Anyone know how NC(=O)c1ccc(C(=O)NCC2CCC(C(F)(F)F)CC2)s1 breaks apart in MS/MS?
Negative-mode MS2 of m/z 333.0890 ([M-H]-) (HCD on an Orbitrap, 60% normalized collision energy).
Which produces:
strong (>30%): 56.980 126.001
medium (5-30%): 41.998 44.998 82.996
